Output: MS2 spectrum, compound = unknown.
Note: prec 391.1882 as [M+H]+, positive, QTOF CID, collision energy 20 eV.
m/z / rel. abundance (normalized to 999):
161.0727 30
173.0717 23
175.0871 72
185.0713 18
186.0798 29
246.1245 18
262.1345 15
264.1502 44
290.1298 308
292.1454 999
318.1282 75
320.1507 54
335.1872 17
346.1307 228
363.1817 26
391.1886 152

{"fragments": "346.1307 C19H16N5O2+, 320.1507 C18H18N5O+, 290.1298 C18H16N3O+, 175.0871 C10H11N2O+, 161.0727 C9H9N2O+", "neutral_losses": "C2H7N (dimethylamine or ethylamine) to 346.1307", "formula": "C21H22N6O2", "rdbe": "14", "smiles": "CCNC(=O)N1CCc2ccc(NC(=O)c3cn(-c4cccc(C)c4)nn3)cc21"}
